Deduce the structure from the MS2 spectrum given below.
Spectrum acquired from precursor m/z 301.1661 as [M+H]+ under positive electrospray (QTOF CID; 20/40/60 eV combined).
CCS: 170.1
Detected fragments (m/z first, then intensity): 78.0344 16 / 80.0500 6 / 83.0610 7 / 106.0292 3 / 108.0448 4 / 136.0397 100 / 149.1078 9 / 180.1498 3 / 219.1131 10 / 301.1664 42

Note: [M+H]+ assumed; M = 301.1661 - 1.0073 = 300.1588 Da.
formula_candidates=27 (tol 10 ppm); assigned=C16H20N4O2; error=+0.7 ppm; rdbe=9
Interpreting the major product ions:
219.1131 C12H15N2O2+, loss of C4H6N2
149.1078 C9H13N2+, loss of C7H8N2O2
136.0397 C7H6NO2+, loss of C9H15N3
83.0610 C4H7N2+, loss of C12H14N2O2
78.0344 C5H4N+, loss of C11H17N3O2
Portions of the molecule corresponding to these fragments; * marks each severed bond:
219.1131 *C1CCCCN1C(=O)c1cccnc1OC
149.1078 *CCCCC(*)c1ccnn1C
136.0397 *C(=O)c1cccnc1OC
83.0610 *c1ccnn1C
Identity: 2-methoxy-3-[2-(1-methyl-1H-pyrazol-5-yl)piperidine-1-carbonyl]pyridine, C16H20N4O2, structure COc1ncccc1C(=O)N1CCCCC1c1ccnn1C.
